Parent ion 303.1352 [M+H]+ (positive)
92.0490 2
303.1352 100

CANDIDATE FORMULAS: C17H14N6 (-0.2 ppm), C12H25F2O2PS (-0.6 ppm), C10H20F2N2O6 (-3.4 ppm), C16H18N2O4 (+4.2 ppm); 21 CHNOPSFCl formulas within 5 ppm
FORMULA: C17H14N6
SMILES: n1c(-c2ccccc2)cc(NCc2cccnc2)n2ncnc12
INSTRUMENT: Orbitrap ID-X
COLLISION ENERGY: 20% (normalized)
